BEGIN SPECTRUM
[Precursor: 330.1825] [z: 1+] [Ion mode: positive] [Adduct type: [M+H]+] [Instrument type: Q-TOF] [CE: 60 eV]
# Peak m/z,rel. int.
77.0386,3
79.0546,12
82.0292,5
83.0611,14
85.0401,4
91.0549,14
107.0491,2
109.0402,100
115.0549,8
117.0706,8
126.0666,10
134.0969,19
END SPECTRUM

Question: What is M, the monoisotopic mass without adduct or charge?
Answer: 329.1739
Question: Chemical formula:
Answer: C18H23N3O3
Question: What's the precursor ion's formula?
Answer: C18H24N3O3+
Question: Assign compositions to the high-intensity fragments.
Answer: 134.0969 C9H12N+; 126.0666 C5H8N3O+; 117.0706 C9H9+; 115.0549 C9H7+; 109.0402 C5H5N2O+; 91.0549 C7H7+; 83.0611 C4H7N2+; 79.0546 C6H7+
Question: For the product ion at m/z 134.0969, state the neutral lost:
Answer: C9H12N2O3
Question: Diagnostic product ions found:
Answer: 77.0386 = phenyl
Question: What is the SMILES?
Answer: CCC(NC(=O)c1cnn(C(C)C)c1C)(C(=O)O)c1ccccc1
